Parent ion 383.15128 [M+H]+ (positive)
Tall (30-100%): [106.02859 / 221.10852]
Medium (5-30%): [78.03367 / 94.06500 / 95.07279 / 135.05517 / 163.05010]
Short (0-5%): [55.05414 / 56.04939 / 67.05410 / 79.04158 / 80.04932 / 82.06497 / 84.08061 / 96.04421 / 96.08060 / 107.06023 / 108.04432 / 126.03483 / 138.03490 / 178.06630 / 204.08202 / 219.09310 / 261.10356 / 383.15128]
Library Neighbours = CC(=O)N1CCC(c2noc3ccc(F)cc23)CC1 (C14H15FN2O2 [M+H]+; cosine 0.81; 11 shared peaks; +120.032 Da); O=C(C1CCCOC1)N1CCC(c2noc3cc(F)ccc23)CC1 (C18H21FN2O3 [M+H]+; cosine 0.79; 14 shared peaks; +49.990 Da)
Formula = C20H19FN4O3
Fragments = 221.10852 C12H14FN2O+, 163.05010 C8H7N2O2+, 135.05517 C7H7N2O+, 106.02859 C6H4NO+, 94.06500 C6H8N+, 84.08061 C5H10N+, 82.06497 C5H8N+, 78.03367 C5H4N+
Rdbe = 13
Smiles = O=C(NCC(=O)N1CCC(c2noc3cc(F)ccc23)CC1)c1cccnc1
Instrument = Orbitrap ID-X
Collision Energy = stepped or merged NCE 20/30/60
